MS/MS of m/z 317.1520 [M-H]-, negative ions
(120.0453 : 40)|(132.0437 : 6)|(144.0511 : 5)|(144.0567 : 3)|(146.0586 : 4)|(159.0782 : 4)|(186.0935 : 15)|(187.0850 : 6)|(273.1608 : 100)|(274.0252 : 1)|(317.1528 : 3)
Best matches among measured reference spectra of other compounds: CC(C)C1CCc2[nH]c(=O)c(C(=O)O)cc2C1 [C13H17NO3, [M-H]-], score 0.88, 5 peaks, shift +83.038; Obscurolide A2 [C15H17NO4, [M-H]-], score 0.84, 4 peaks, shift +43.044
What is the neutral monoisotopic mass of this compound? 318.1580
Candidate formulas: C10H19F5N6 (+0.4 ppm), C14H23FN2O5 (+0.6 ppm), C17H22N2O4 (+4.1 ppm), C11H23N6O3P (+7.4 ppm), C10H19FN8O3 (+9.0 ppm); 35 CHNOPSFCl formulas within 10 ppm
Molecular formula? C17H22N2O4
Neutral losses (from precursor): CO2 (carbon dioxide) to 273.1608
Molecular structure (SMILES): CC1CN(C(=O)c2cccc(C(=O)O)c2)CC1N1CCOCC1
Instrument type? Bruker timsTOF Pro 2
Collision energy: 40 eV
CCS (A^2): 186.2
